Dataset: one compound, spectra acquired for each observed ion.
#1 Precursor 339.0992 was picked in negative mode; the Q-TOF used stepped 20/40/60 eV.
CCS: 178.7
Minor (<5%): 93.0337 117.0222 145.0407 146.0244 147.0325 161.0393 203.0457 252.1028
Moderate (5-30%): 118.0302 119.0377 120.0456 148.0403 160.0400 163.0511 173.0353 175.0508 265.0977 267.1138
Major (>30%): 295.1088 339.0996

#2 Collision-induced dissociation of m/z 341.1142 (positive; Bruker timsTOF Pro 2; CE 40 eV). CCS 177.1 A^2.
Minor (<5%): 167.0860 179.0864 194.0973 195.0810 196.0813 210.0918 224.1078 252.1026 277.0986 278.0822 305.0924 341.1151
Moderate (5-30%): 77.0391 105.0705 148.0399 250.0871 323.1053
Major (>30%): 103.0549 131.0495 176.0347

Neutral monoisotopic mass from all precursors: 340.1065 from 339.0992 as [M-H]-; 340.1069 from 341.1142 as [M+H]+.
{"formula": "C18H16N2O5", "fragments": "from the [M+H]+ precursor, 323.1053 C18H15N2O4+, 176.0347 C9H6NO3+, 148.0399 C8H6NO2+, 131.0495 C9H7O+, 103.0549 C8H7+", "smiles": "O=C1COc2ccc(C(=O)NCCc3cccc(C(=O)O)c3)cc2N1"}
